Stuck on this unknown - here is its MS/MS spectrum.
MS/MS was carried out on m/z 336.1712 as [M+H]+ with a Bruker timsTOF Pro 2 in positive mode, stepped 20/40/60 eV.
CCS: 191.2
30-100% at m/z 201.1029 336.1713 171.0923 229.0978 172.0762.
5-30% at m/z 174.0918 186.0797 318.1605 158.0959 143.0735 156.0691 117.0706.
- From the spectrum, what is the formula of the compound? C20H21N3O2
- Proposed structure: Cc1ccc(NC(=O)Cc2nc3ccc(C(C)C)cc3c(=O)[nH]2)cc1
